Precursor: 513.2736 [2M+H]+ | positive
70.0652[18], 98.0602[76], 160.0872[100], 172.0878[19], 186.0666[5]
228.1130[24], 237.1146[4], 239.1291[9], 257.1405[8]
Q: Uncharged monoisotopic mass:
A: 256.1324
Q: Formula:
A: C14H16N4O
Q: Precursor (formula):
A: C28H33N8O2+
Q: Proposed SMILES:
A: c1cc(NC(=O)C2CCNC2)cc(-c2cc[nH]n2)c1
Q: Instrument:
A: Bruker timsTOF Pro 2
Q: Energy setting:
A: 60 eV
Q: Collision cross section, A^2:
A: 234.4
